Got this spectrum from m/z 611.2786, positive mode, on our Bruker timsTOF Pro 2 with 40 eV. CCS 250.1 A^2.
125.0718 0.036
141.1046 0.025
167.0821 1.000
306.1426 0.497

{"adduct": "[2M+H]+", "neutral_mass": "305.1351", "formula": "C13H18F3N3O2", "fragments": "306.1426 C13H19F3N3O2+; 167.0821 C8H11N2O2+", "smiles": "O=C(NC(C1CC1)C(F)(F)F)N1CCN2C(=O)CCC2C1"}
